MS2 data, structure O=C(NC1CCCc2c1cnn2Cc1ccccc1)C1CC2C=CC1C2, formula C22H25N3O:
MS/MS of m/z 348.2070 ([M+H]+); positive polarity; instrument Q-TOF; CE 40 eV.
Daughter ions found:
91.0544:100[C7H7+] 211.1233:39[C14H15N2+] 121.0762:23[C7H9N2+] 282.1603:19[C17H20N3O+]
